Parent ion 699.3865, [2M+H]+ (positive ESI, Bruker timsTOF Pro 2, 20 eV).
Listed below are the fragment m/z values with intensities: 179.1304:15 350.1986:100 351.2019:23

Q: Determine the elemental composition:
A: C20H23N5O
Q: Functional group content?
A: amide, benzene ring, indole, piperidine
Q: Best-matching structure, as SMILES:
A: C1CC(Nc2cccnn2)CCN1C(=O)c1c[nH]c2c(CC)cccc12
